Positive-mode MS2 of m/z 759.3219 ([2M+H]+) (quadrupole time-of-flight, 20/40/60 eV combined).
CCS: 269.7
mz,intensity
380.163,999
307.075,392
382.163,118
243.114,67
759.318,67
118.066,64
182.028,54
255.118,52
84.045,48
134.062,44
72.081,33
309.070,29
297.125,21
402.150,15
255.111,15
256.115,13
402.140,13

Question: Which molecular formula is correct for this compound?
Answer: C18H25N3O4S
Question: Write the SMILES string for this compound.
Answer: CCN(CC)S(=O)(=O)c1ccc2c(c1)CCN2C(=O)CC1CCC(=O)N1
